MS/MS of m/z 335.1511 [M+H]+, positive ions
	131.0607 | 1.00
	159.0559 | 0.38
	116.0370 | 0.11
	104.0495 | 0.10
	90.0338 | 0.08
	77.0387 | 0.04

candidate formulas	C19H18N4O2 (+2.5 ppm), C9H16F2N10O2 (+3.7 ppm), C16H28ClO3P (-7.9 ppm); 57 CHNOPSFCl formulas within 10 ppm
formula	C19H18N4O2
precursor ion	C19H19N4O2+
smiles	Cn1cnc2cc(C(=O)N3CCN(c4ccccc4)C(=O)C3)ccc21
instrument	Bruker timsTOF Pro 2
collision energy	60 eV
ccs	189.0
